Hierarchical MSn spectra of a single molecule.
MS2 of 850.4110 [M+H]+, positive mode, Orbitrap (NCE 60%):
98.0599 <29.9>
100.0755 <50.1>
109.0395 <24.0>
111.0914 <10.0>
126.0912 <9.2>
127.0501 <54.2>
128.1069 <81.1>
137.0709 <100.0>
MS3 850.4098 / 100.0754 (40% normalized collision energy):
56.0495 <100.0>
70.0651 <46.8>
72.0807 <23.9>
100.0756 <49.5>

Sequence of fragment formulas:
C42H52N13O7+, minus C37H42N12O6 gives C5H10NO+
{"formula": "C42H51N13O7", "smiles": "CCn1nc(C)cc1C(=O)Nc1nc2cc(C(N)=O)cc(OC)c2n1CC=CCn1c(NC(=O)c2cc(C)nn2CC)nc2cc(C(N)=O)cc(OCCCN3CCOCC3)c21", "name": "diABZI STING agonist-1"}
